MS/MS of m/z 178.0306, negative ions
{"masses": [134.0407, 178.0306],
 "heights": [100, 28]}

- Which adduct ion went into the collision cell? [M-H]-
- Monoisotopic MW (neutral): 179.0383
- Which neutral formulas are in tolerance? C9H6FNO2 (-2.1 ppm), C4H7ClFN5 (+2.7 ppm), C12H5NO (+4.3 ppm)
- what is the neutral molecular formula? C9H6FNO2
- What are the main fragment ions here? 134.0407 C8H5FN-
- Which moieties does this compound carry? carboxylic acid, benzene ring, indole, aryl fluoride
- Give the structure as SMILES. c12cccc(F)c1c(C(=O)O)c[nH]2
- What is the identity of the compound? 4-FLUORO-1H-INDOLE-3-CARBOXYLIC ACID
- MS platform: Orbitrap ID-X
- CE: NCE 20
